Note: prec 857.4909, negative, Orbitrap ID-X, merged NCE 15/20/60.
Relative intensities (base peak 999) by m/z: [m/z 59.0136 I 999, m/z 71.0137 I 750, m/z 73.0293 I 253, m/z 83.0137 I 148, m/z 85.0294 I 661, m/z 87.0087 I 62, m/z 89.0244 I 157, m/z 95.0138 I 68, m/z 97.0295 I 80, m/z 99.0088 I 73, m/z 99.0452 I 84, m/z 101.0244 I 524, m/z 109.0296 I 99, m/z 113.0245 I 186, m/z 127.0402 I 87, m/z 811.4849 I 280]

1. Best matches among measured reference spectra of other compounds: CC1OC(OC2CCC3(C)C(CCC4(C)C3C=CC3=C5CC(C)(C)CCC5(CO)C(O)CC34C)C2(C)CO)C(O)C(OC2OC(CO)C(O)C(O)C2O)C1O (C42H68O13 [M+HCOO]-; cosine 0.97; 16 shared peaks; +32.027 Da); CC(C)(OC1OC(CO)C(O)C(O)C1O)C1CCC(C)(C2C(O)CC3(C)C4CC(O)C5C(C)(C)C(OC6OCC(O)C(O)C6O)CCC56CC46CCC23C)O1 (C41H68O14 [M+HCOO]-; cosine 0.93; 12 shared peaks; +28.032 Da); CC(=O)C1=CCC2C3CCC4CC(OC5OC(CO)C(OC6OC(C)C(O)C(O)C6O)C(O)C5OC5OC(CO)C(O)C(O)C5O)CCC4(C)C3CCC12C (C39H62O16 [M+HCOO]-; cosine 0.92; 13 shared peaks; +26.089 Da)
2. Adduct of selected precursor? [M+HCOO]-
3. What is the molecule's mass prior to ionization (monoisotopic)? 812.4922
4. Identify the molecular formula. C43H72O14
5. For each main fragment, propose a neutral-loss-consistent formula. 811.4849 C43H71O14-; 101.0244 C4H5O3-; 85.0294 C4H5O2-; 71.0137 C3H3O2-; 59.0136 C2H3O2-
6. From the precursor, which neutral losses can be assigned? CH2O2 (formic acid from the adduct) to 811.4849
7. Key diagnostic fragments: 113.0245 = hexuronic-acid or hexose ring fragment, 59.0136 = acetate or sugar cross-ring ion
8. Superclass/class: Lipids and lipid-like molecules > Prenol lipids
9. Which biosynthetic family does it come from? Terpenoids / Triterpenoids / Oleanane triterpenoids
10. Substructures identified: alcohol; methoxy; glycoside
11. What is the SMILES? COC1C=C2C3CC(C)(C)CCC3(CO)C(O)CC2(C)C2(C)CCC3C(C)(CO)C(OC4OC(C)C(O)C(OC5OC(CO)C(O)C(O)C5O)C4O)CCC3(C)C12
12. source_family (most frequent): Apiaceae
